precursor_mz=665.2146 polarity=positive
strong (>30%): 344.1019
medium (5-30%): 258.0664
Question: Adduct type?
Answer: [2M+Na]+
Question: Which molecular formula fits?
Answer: C15H16FN3O4
Question: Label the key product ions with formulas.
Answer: 344.1019 C15H16FN3NaO4+
Question: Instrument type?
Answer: Bruker timsTOF Pro 2
Question: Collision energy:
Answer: 20/40/60 eV combined
Question: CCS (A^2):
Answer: 253.1
